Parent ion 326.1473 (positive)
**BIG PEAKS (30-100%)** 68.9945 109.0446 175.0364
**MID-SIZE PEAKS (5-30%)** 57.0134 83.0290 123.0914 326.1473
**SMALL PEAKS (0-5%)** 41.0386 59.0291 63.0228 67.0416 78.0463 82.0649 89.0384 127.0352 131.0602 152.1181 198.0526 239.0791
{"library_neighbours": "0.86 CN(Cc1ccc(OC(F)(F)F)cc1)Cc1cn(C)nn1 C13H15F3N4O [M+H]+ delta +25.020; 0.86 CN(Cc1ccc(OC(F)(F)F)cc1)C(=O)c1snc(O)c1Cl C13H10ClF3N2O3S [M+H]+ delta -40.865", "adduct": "[M+H]+", "candidate_formulas": "C16H18F3N3O (-0.5 ppm), C8H20ClF4N7 (-1.4 ppm), C19H17F2N3 (+3.0 ppm), C11H21F2N5O2S (+5.0 ppm); 20 CHNOPSFCl formulas within 5 ppm", "formula": "C16H18F3N3O", "precursor_ion": "C16H19F3N3O+", "smiles": "Cc1nccn1CC1CN(Cc2ccc(OC(F)(F)F)cc2)C1", "instrument": "Orbitrap ID-X, MSn scans merged into one pseudo-MS2", "collision_energy": "NCE 20/40/45/60 merged"}
